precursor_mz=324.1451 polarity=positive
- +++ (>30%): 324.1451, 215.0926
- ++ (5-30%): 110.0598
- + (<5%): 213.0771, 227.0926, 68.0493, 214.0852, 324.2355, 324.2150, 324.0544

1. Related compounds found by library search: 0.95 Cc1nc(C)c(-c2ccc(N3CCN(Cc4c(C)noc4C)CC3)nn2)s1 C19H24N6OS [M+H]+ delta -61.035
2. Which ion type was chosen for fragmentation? [M+H]+
3. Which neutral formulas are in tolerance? C9H18F5N5O2 (-0.8 ppm), C17H17N5O2 (-1.2 ppm), C14H23F2NO3S (+3.6 ppm), C11H23Cl2N7 (-4.3 ppm); 18 CHNOPSFCl formulas within 5 ppm
4. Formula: C17H17N5O2
5. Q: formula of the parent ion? C17H18N5O2+
6. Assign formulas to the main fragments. 215.0926 C11H11N4O+, 110.0598 C6H8NO+
7. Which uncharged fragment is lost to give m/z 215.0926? C6H7NO
8. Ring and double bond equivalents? 12
9. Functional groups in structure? benzene ring; imidazole
10. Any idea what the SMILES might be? Cc1noc(C)c1CN1CC(O)=C(c2nc3ccccc3[nH]2)C1=N
11. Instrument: Orbitrap ID-X
12. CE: 20% (normalized)
